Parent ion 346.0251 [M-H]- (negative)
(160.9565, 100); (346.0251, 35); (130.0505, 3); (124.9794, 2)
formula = C14H15Cl2NO5
precursor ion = C14H14Cl2NO5-
smiles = CC(Oc1cccc(Cl)c1Cl)C(=O)N1CCOC(C(=O)O)C1
instrument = Bruker timsTOF Pro 2
collision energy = 20/40/60 eV combined
ccs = 175.1
